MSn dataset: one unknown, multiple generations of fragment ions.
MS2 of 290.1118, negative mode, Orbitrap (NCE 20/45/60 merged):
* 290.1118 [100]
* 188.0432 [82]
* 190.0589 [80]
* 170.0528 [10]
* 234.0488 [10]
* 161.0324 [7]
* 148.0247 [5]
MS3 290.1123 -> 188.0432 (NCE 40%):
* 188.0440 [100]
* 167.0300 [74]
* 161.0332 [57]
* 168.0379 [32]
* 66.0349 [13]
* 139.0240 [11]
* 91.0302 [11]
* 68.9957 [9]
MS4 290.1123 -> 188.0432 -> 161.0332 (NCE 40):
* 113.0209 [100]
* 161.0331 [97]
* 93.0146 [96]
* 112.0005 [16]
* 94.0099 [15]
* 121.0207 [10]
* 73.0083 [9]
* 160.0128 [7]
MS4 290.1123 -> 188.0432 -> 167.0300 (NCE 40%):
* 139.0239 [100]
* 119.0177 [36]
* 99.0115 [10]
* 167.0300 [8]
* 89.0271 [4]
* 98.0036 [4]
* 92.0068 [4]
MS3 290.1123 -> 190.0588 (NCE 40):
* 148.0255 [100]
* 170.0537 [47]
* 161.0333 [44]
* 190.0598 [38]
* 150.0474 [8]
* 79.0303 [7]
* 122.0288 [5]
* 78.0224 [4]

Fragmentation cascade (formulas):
C12H15F3N3O2- -(C5H10O2)-> C7H5F3N3- -(CHN)-> C6H4F3N2-
C12H15F3N3O2- -(C5H10O2)-> C7H5F3N3- -(FH2)-> C7H3F2N3-
C12H15F3N3O2- -(C5H8O2)-> C7H7F3N3-
Note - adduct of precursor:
[M-H]-
What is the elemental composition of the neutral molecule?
C12H16F3N3O2
Putative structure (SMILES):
CC(C)(C)OC(=O)N1CCc2c(C(F)(F)F)n[nH]c2C1
